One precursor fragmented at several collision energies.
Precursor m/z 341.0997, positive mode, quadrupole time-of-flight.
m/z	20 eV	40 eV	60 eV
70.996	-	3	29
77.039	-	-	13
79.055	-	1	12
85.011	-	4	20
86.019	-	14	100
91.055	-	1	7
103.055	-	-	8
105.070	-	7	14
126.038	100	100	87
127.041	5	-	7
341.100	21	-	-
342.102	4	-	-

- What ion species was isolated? [M+H]+
- Major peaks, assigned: 126.038 C6H8NS+, 105.070 C8H9+, 77.039 C6H5+
- Empirical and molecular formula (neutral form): C15H20N2O3S2
- Predicted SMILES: COc1c(C)cc(S(=O)(=O)NCc2nc(C)c(C)s2)cc1C
